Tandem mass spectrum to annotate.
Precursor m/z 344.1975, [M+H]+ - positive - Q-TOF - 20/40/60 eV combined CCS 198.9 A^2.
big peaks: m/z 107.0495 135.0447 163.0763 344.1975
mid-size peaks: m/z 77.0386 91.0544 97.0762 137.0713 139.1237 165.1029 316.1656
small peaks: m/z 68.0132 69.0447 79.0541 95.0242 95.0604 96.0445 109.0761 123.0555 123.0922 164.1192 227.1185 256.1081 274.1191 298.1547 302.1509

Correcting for [M+H]+, the parent compound comes out at 344.1975 - 1.0073 = 343.1902 Da.
40 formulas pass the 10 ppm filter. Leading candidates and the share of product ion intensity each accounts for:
C19H25N3O3 +1.8 ppm, 100%
C14H26ClN7O +4.3 ppm, 100%
C13H26N7O2P +4.8 ppm, 100%
C12H22FN9O2 +6.3 ppm, 99%
Candidate C19H25N3O3 preferred (+1.8 ppm, RDBE 9); candidates such as C14H26ClN7O achieve the same coverage only with more heteroatom kinds.
Assigned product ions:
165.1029 C9H13N2O+, loss of C10H13NO2
163.0763 C10H11O2+, loss of C9H15N3O
135.0447 C8H7O2+, loss of C11H19N3O
107.0495 C7H7O+, loss of C12H19N3O2
97.0762 C5H9N2+, loss of C14H17NO3
Fragment-to-structure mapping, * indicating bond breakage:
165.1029 *C(=O)c1cn(CC)nc1C(C)C
163.0763 *Cc1ccc(C(=O)OCC)cc1
107.0495 *C(=O)c1ccc(*)cc1
97.0762 *c1cn(CC)nc1*
Identified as CCOC(=O)c1ccc(CNC(=O)c2cn(CC)nc2C(C)C)cc1 (molecular formula C19H25N3O3).
